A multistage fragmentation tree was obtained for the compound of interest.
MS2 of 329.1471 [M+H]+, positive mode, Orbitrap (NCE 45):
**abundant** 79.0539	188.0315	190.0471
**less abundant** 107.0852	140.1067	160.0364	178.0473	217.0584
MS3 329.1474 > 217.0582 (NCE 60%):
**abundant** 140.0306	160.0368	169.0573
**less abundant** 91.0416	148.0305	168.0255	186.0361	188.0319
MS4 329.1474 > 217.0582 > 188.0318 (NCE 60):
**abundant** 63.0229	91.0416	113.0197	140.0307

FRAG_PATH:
C16H20F3N2O2+ -(C7H12O)-> C9H8F3N2O+ -(CH3N)-> C8H5F3NO+
{"formula": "C16H19F3N2O2", "smiles": "Cc1nc(C(F)(F)F)ccc1C(=O)N1CCC(O)C12CCCC2"}
